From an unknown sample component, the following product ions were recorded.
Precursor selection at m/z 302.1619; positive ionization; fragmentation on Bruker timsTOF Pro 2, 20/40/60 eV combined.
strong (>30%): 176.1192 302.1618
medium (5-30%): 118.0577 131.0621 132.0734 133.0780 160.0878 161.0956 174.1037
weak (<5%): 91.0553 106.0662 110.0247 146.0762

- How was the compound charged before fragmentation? [M+H]+
- Give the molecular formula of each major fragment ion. 176.1192 C10H14N3+, 174.1037 C10H12N3+, 160.0878 C9H10N3+, 133.0780 C8H9N2+, 131.0621 C8H7N2+, 110.0247 C5H4NO2+
- Candidate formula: C15H19N5O2
- What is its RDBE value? 9
- Annotated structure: Cc1ocnc1C(=O)N1CCCC1c1ccc(N(C)C)nn1
- Record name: N,N-dimethyl-6-[1-(5-methyl-1,3-oxazole-4-carbonyl)pyrrolidin-2-yl]pyridazin-3-amine
